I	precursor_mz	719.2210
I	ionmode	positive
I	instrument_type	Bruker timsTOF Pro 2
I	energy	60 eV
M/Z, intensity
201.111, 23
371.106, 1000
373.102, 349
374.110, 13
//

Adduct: [2M+Na]+
Neutral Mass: 348.1153
Formula: C17H18ClFN4O
Groups: amide, benzene ring, pyrrolidine, aryl fluoride, aryl chloride
Smiles: O=C(Cc1ccc(F)cc1Cl)NCC1CCCN1c1cccnn1
Name: 2-(2-chloro-4-fluorophenyl)-N-{[1-(pyridazin-3-yl)pyrrolidin-2-yl]methyl}acetamide
